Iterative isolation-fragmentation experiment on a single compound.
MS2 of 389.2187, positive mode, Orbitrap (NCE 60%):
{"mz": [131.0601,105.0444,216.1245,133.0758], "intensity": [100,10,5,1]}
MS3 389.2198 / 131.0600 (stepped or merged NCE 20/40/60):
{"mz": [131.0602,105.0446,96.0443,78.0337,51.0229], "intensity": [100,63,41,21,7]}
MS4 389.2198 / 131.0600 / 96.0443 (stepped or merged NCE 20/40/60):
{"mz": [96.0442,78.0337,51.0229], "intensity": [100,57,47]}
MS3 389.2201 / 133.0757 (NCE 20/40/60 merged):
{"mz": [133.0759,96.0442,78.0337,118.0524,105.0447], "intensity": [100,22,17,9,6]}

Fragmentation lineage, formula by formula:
C21H25N8+, minus C13H18N6 gives C8H7N2+
C21H25N8+, minus C13H16N6 gives C8H9N2+
ADDUCT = [M+H]+
FORMULA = C21H24N8
SMILES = Cc1cc(C)n(-c2cc(N3CCN(Cc4cn5ccccc5n4)CC3)ncn2)n1
NAME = 4-(3,5-dimethyl-1H-pyrazol-1-yl)-6-[4-({imidazo[1,2-a]pyridin-2-yl}methyl)piperazin-1-yl]pyrimidine
